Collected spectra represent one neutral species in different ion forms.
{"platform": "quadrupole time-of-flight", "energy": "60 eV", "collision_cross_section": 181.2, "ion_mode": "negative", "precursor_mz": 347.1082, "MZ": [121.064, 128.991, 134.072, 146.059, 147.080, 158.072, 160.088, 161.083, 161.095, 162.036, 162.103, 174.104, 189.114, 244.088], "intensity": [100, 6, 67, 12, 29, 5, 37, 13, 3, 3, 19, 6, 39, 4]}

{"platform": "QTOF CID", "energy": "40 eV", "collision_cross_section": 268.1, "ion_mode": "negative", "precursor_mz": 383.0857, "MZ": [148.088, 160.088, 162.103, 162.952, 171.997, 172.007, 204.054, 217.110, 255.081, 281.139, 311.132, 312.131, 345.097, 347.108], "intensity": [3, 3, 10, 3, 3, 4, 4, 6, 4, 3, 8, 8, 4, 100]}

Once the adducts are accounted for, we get 348.1155 from 347.1082 as [M-H]-; 348.1163 from 383.0857 as [M+Cl]-.
Proposed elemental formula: C17H18ClFN4O
Q: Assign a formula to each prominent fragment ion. from the [M-H]- precursor, 189.114 C10H13N4-; 162.103 C9H12N3-; 161.083 C8H9N4-; 160.088 C9H10N3-; 134.072 C7H8N3-
Proposed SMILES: O=C(c1ccc(F)c(Cl)c1)N1CCCC(c2n[nH]c(C3CC3)n2)C1
